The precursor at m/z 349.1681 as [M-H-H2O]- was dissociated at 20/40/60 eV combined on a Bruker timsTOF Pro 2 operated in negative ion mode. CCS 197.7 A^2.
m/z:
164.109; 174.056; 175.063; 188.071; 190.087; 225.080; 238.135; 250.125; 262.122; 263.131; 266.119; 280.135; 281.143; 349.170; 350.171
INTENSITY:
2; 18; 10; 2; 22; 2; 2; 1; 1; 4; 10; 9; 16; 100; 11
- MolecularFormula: C19H29ClN2O3
- Proposed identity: N-[2-(5-chloro-2-ethoxyphenyl)ethyl]-4-methoxy-4-methylazepane-1-carboxamide
- Predicted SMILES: CCOc1ccc(Cl)cc1CCNC(=O)N1CCCC(C)(OC)CC1
